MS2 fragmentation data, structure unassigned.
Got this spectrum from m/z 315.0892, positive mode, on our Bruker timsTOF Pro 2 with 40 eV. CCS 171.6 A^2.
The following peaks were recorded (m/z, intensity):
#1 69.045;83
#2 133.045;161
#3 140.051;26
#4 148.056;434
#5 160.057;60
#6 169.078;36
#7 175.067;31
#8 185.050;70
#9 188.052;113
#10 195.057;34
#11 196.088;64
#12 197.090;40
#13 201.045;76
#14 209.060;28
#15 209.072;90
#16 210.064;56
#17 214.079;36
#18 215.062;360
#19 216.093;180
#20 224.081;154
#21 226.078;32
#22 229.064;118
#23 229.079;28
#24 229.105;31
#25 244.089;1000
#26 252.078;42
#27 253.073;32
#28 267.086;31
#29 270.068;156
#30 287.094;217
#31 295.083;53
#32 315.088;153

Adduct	[M+H]+
Formula	C15H11FN4O3
Smiles	Cn1c(=O)[nH]c(=O)c2nc(C=Cc3ccccc3F)c(O)nc21
Name	6-[2-(2-fluorophenyl)ethenyl]-7-hydroxy-1-methyl-1,2,3,4-tetrahydropteridine-2,4-dione
